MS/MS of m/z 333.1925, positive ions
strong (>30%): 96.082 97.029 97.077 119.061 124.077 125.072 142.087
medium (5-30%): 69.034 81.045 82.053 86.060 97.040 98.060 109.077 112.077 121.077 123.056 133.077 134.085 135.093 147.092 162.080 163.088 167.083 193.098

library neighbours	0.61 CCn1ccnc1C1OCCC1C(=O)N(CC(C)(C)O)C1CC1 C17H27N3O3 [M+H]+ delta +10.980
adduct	[M+H]+
candidate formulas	C17H24N4O3 (+1.2 ppm), C17H27ClF2N2 (+6.4 ppm), C17H29FO3S (+9.3 ppm); 26 CHNOPSFCl formulas within 10 ppm
formula	C17H24N4O3
precursor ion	C17H25N4O3+
fragments	142.087 C7H12NO2+, 125.072 C6H9N2O+, 124.077 C7H10NO+, 119.061 C7H7N2+, 109.077 C6H9N2+, 97.077 C5H9N2+, 97.029 C5H5O2+, 96.082 C6H10N+
groups	amide; lactam; imidazole
smiles	C1(c2nccn2CC)OCCC1C(=O)N1CC(N2CCCC2=O)C1
instrument	Bruker timsTOF Pro 2
collision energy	60 eV
ccs	175.1
